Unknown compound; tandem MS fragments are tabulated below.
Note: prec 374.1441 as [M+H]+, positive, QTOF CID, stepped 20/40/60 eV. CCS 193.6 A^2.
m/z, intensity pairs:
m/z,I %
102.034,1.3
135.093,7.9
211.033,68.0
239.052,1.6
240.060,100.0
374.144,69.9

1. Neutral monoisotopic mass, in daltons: 373.1361
2. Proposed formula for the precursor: C21H20N5S+
3. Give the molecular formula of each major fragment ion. 240.060 C13H10N3S+, 211.033 C12H7N2S+, 135.093 C8H11N2+
4. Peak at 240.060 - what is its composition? C13H10N3S+
5. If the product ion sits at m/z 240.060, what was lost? C8H10N2
6. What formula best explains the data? C21H19N5S
7. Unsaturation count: 15
8. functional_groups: aniline nitrogen, benzene ring, thiophene, imidazole, pyrimidine
9. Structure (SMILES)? c1ccc2c(N3CCc4c(ncn4C4CC4)C3)nc(-c3ccsc3)nc2c1
